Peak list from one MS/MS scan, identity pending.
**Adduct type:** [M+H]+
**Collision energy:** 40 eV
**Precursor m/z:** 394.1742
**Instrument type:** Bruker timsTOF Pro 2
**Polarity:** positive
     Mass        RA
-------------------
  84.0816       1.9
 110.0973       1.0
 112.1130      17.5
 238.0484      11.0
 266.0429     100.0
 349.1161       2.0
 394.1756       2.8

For [M+H]+ the neutral molecule weighs 394.1742 - 1.0073 = 393.1669.
Formula: C20H22F3N3O2, +1.3 ppm, RDBE 10 (one of 98 candidates at 10 ppm).
Interpreting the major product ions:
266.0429 C13H7F3NO2+, loss of C7H16N2
238.0484 C12H7F3NO+, loss of C8H16N2O
112.1130 C7H14N+, loss of C13H9F3N2O2
The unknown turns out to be N-(1-ethylpiperidin-4-yl)-4-{[5-(trifluoromethyl)pyridin-2-yl]oxy}benzamide; its formula is C20H22F3N3O2 and its SMILES is CCN1CCC(NC(=O)c2ccc(Oc3ccc(C(F)(F)F)cn3)cc2)CC1.
